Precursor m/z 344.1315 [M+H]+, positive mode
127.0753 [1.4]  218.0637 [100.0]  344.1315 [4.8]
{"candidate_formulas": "C19H21NO3S (0.0 ppm), C9H17ClF3N9 (-1.5 ppm), C14H24F3NOS2 (-2.7 ppm), C13H24Cl2FN3O2 (+3.7 ppm); 30 CHNOPSFCl formulas within 5 ppm", "formula": "C19H21NO3S", "smiles": "CC1CC(C(=O)N=S(=O)(c2ccccc2)c2ccccc2)CCO1", "instrument": "Orbitrap ID-X", "collision_energy": "NCE 15"}
